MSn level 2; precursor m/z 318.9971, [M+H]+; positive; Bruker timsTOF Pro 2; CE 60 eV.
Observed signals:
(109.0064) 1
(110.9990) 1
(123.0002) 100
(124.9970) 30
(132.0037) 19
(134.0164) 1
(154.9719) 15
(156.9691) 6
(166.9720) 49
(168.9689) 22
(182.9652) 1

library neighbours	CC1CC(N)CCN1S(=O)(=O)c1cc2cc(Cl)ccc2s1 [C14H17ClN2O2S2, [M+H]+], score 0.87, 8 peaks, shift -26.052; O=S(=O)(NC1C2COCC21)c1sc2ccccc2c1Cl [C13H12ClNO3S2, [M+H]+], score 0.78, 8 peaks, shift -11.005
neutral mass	317.9900
formula	C11H11ClN2O3S2
precursor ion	C11H12ClN2O3S2+
fragments	166.9720 C8H4ClS+, 132.0037 C8H4S+
rdbe	7
smiles	NC(=O)CCNS(=O)(=O)c1cc2cc(Cl)ccc2s1
name	3-(5-chloro-1-benzothiophene-2-sulfonamido)propanamide
